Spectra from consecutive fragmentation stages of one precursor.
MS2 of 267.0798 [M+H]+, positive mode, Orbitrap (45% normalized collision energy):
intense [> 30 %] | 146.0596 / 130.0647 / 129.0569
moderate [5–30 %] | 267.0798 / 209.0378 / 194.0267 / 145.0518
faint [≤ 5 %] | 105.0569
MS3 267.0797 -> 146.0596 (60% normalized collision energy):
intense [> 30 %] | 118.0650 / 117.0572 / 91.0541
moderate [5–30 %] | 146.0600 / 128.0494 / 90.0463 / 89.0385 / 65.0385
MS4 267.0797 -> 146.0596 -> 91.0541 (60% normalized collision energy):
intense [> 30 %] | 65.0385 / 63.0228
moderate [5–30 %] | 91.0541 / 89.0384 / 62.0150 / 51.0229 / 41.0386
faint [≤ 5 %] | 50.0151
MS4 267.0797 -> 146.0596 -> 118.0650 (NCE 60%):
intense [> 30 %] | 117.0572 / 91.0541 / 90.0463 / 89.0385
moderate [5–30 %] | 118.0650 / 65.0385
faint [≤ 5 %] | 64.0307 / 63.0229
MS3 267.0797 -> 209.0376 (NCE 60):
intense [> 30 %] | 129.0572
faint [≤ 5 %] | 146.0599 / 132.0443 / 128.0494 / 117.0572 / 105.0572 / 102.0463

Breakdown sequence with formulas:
C12H15N2O3S+ -(C3H6O)-> C9H9N2O2S+
FORMULA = C12H14N2O3S
NAME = N-(2-methoxyethyl)isoquinoline-5-sulfonamide
SMILES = COCCNS(=O)(=O)c1cccc2cnccc12
